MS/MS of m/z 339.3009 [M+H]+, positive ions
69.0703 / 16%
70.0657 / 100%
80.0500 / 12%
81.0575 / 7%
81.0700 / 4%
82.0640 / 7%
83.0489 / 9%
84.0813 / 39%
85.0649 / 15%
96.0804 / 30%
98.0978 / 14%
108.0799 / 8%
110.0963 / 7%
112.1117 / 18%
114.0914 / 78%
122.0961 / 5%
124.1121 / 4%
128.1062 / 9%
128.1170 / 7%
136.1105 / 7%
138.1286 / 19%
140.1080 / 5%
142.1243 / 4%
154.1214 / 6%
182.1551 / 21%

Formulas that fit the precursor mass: C20H38N2O2 (+0.9 ppm), C13H35FN8O (+5.4 ppm), C18H37F3N2 (+8.1 ppm), C16H34N8 (+8.8 ppm), C15H36F2N6 (-9.8 ppm). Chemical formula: C20H38N2O2. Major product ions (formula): 182.1551 C11H20NO+; 138.1286 C9H16N+; 114.0914 C6H12NO+; 112.1117 C7H14N+; 96.0804 C6H10N+; 84.0813 C5H10N+; 70.0657 C4H8N+; 69.0703 C5H9+. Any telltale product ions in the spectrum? 84.0813 = tetrahydropyridinium (piperidine type). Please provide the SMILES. CC1CN(CC2CCCO2)CCC1NCC1CCOC1C(C)(C)C. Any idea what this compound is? N-{[(2S,3R)-2-tert-butyloxolan-3-yl]methyl}-3-methyl-1-[(oxolan-2-yl)methyl]piperidin-4-amine. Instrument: Bruker timsTOF Pro 2. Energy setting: 60 eV. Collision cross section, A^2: 194.7.
